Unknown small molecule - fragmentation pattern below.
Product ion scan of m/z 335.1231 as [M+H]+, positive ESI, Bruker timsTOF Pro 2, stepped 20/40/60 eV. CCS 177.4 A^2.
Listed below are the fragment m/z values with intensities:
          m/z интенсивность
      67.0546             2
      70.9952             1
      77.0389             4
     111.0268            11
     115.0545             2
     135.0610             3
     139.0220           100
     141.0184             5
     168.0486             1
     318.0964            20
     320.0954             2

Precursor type [M+H]+; M(neutral) = 335.1231 - 1.0073 = 334.1158 Da.
75 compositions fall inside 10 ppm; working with C17H19FN2O2S (+2.1 ppm; RDBE 9).
The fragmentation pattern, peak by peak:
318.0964 C17H17FNO2S+, loss of ammonia (H3N)
111.0268 C6H7S+, loss of C11H13FN2O2
77.0389 C6H5+, loss of C11H15FN2O2S; phenyl
Fragmentation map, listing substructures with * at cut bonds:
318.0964 *C(=O)C(CNC(=O)c1cc(C)sc1C)Cc1ccc(F)cc1
111.0268 *c1cc(C)sc1C
77.0389 *c1ccc(*)cc1
It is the C17H19FN2O2S compound drawn as Cc1cc(C(=O)NCC(Cc2ccc(F)cc2)C(N)=O)c(C)s1.
The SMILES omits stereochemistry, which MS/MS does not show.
